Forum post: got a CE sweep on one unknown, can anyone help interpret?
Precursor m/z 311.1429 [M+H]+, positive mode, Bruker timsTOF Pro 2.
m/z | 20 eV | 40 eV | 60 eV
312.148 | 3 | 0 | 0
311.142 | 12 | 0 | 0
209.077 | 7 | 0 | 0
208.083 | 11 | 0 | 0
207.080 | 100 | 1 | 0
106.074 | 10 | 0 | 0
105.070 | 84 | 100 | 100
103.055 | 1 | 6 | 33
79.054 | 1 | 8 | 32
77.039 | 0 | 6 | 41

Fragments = 105.070 C8H9+, 103.055 C8H7+, 79.054 C6H7+, 77.039 C6H5+
Formula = C15H22N2O3S
Smiles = CC(c1ccccc1)N(C)CC(=O)NC1CCS(=O)(=O)C1
